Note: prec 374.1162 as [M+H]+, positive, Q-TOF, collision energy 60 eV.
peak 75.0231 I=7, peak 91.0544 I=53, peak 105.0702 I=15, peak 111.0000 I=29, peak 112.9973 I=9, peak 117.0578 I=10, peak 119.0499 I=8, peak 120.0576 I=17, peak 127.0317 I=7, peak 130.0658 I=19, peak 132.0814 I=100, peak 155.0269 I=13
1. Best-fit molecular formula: C20H20ClNO4
2. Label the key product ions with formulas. 132.0814 C9H10N+, 111.0000 C6H4Cl+, 91.0544 C7H7+
3. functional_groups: ester; amide; methoxy; benzene ring; aryl chloride
4. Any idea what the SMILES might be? COC(=O)C1c2ccccc2CCN1C(=O)C(C)Oc1ccccc1Cl
